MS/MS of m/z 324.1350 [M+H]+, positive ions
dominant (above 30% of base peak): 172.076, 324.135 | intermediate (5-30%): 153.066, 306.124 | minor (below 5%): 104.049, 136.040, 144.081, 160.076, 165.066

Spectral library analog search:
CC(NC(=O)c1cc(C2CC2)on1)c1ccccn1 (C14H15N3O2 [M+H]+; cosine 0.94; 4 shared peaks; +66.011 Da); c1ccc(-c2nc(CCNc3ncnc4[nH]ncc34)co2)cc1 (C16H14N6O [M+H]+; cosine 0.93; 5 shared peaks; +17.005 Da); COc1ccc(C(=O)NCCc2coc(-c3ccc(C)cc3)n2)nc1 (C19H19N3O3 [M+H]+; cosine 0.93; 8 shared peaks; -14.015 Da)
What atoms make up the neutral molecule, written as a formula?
C18H17N3O3
Annotated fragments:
306.124 C18H16N3O2+, 172.076 C11H10NO+, 153.066 C7H9N2O2+
What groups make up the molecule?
amide; methoxy; benzene ring; pyridine
Identify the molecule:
6-methoxy-N-[2-(2-phenyl-1,3-oxazol-4-yl)ethyl]pyridine-2-carboxamide
Structure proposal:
COc1cccc(C(=O)NCCc2coc(-c3ccccc3)n2)n1
Instrument:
Bruker timsTOF Pro 2
Which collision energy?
20 eV
Collision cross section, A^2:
175.8
